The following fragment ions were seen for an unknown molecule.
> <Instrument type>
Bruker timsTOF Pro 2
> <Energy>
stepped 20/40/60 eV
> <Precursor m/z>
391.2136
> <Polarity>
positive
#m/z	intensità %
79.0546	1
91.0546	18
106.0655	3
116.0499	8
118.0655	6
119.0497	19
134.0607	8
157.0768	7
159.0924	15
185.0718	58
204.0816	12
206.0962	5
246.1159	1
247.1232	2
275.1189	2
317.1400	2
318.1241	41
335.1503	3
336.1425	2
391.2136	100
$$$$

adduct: [M+H]+
formula: C23H26N4O2
smiles: CCC(C)NC(=O)c1cccc(CNC(=O)c2cnc(C)n2-c2ccccc2)c1
